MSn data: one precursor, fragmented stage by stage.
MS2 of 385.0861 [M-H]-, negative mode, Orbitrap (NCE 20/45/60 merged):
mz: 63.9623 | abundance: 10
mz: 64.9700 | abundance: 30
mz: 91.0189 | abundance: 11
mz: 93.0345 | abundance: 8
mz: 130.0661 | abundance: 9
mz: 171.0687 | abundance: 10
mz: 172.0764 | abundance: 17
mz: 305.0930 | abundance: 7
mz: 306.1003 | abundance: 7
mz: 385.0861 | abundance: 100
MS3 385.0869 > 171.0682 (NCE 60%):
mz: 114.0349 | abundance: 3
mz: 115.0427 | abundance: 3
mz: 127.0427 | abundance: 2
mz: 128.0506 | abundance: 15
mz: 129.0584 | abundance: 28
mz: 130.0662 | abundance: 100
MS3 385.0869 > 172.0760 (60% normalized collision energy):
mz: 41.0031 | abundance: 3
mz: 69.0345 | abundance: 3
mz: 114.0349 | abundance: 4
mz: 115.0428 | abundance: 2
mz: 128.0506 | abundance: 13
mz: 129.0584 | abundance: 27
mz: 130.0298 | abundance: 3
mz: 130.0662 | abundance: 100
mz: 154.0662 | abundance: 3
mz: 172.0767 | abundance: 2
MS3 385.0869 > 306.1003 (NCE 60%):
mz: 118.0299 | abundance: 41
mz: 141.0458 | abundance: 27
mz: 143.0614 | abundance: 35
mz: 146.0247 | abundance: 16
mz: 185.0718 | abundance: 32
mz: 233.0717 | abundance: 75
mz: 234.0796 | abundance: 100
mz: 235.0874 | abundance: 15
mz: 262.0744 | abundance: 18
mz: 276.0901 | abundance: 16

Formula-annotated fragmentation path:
C19H17N2O5S- -(C8H8NO4S)-> C11H9NO-
C19H17N2O5S- -(C8H7NO4S)-> C11H10NO-
What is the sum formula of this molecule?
C19H18N2O5S
Tentative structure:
Cc1noc(C)c1-c1ccc(S(=O)(=O)NCc2ccc3c(c2)OCO3)cc1
State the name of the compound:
N-[(2H-1,3-BENZODIOXOL-5-YL)METHYL]-4-(3,5-DIMETHYL-1,2-OXAZOL-4-YL)BENZENE-1-SULFONAMIDE
